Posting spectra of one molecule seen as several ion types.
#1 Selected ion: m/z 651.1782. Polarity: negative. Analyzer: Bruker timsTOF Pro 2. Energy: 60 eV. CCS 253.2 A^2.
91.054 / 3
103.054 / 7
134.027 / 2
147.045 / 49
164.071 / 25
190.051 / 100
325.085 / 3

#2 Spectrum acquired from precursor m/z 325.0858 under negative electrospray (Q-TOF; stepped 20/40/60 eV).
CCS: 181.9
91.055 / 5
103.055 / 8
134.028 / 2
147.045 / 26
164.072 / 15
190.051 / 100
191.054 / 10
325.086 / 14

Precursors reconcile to 326.0927 from 651.1782 as [2M-H]-, 326.0931 from 325.0858 as [M-H]-.
Give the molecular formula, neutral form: C14H18N2O5S. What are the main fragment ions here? from the [M-H]- precursor, 190.051 C10H8NO3-, 164.072 C9H10NO2-, 147.045 C9H7O2-, 103.055 C8H7-, 91.055 C7H7-. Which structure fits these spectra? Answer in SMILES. O=C(O)C(Cc1ccccc1)NC(=O)N1CCS(=O)(=O)CC1.
